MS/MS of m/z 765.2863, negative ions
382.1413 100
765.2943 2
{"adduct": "[2M-H]-", "neutral_mass": "383.1481", "formula": "C20H21N3O5", "fragments": "382.1413 C20H20N3O5-", "instrument": "Bruker timsTOF Pro 2", "collision_energy": "20 eV", "ccs": "262.9"}
